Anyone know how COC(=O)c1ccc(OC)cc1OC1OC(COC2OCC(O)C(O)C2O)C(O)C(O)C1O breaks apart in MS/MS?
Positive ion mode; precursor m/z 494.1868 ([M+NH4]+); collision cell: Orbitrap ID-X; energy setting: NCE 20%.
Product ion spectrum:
Product m/z	Relative
183.0654	999
115.0389	112
73.0281	56
97.0283	41
145.0496	39
133.0495	35
127.0388	24
85.0282	21
